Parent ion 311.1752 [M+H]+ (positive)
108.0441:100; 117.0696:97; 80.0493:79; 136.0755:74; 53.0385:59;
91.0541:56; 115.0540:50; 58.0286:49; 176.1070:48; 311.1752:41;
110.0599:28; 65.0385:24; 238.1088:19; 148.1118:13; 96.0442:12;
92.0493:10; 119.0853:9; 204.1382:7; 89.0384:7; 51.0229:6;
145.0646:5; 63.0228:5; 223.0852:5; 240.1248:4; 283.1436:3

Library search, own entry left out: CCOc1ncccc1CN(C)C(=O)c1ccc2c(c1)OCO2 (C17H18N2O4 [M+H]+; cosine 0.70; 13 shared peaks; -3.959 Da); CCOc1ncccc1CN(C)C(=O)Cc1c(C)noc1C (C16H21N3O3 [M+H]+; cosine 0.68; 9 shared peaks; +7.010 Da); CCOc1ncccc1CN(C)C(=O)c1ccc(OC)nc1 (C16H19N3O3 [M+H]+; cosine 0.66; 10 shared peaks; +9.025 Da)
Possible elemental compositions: C19H22N2O2 (-0.7 ppm), C11H24ClFN6O (-1.6 ppm), C14H23ClN6 (+2.1 ppm), C13H28Cl2N4 (-3.8 ppm), C12H19FN8O (+4.3 ppm); 13 CHNOPSFCl formulas within 5 ppm
What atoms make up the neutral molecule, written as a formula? C19H22N2O2
Assign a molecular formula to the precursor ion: C19H23N2O2+
Rings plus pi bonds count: 10
Inferred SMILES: CCOc1ncccc1CN(C)C(=O)C1(c2ccccc2)CC1
Which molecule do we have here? N-[(2-ETHOXYPYRIDIN-3-YL)METHYL]-N-METHYL-1-PHENYLCYCLOPROPANE-1-CARBOXAMIDE
Instrument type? Orbitrap ID-X, MSn scans merged into one pseudo-MS2
Which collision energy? NCE 20/30/40/60 merged
